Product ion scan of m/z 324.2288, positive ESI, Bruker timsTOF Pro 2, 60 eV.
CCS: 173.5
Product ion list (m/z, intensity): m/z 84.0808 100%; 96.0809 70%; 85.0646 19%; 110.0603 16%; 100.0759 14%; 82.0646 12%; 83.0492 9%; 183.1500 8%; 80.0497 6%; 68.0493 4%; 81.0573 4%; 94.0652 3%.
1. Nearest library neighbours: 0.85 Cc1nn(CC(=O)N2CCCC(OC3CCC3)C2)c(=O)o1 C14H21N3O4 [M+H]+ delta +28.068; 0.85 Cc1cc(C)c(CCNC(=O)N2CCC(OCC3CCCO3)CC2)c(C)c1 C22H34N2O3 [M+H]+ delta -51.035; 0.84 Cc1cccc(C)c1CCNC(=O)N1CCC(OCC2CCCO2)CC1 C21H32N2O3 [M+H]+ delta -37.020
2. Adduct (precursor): [M+H]+
3. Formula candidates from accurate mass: C17H29N3O3 (+2.0 ppm), C17H32ClF2N (+7.4 ppm), C14H33N3O3S (-8.5 ppm); 15 CHNOPSFCl formulas within 10 ppm
4. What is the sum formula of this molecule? C17H29N3O3
5. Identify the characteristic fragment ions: 84.0808 = tetrahydropyridinium (piperidine type)
6. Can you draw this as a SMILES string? COC1(C(=O)N2CCCC(N3CCCCC3=O)C2)CCNCC1
